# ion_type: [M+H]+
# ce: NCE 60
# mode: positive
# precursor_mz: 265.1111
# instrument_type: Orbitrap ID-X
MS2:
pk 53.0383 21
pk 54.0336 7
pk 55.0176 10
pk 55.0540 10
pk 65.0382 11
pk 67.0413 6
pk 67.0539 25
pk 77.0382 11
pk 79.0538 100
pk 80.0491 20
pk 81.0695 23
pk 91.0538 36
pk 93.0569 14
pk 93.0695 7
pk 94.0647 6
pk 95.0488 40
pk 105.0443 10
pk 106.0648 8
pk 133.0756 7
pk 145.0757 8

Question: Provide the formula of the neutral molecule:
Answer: C12H16N4OS
Question: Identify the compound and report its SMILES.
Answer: CSCc1cn(Cc2noc3c2CCCC3)nn1
